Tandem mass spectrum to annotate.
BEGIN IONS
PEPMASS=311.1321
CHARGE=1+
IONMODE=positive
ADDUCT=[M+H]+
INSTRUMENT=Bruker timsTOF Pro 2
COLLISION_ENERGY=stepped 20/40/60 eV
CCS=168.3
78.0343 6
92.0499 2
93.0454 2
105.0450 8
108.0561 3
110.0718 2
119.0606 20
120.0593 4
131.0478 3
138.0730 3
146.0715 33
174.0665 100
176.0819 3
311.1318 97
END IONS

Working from [M+H]+: M = 311.1321 - 1.0073 = 310.1248 Da.
Accurate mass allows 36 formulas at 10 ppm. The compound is C14H16F2N4O2 (+2.2 ppm, 8 rings plus double bonds).
Fragment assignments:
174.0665 C9H8N3O+, loss of C5H9F2NO
146.0715 C8H8N3+, loss of C6H9F2NO2
138.0730 C5H10F2NO+, loss of C9H7N3O
78.0343 C5H4N+, loss of C9H13F2N3O2
Annotated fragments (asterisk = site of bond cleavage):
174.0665 *C(=O)c1cnc2cc(C)nn2c1C
146.0715 *c1cnc2cc(C)nn2c1C
138.0730 *N1CCOCC(F)(F)C1
Structure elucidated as Cc1cc2ncc(C(=O)N3CCOCC(F)(F)C3)c(C)n2n1; its formula is C14H16F2N4O2.
